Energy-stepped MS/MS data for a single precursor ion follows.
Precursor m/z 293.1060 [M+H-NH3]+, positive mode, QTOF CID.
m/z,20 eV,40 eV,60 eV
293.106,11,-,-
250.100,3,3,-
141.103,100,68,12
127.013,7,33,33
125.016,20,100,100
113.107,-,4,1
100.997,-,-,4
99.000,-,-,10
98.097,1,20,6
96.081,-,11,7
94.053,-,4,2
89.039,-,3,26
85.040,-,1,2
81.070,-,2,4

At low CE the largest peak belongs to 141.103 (C7H13N2O+); by high CE, 125.016 (C7H6Cl+) is largest.
1. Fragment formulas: 141.103 C7H13N2O+, 125.016 C7H6Cl+, 98.097 C6H12N+, 96.081 C6H10N+, 89.039 C7H5+
2. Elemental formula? C15H20ClN3O2
3. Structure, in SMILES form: C(=O)(Cc1ccccc1Cl)N1CCCCC1CNC(N)=O
4. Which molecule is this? ({1-[2-(2-chlorophenyl)acetyl]piperidin-2-yl}methyl)urea
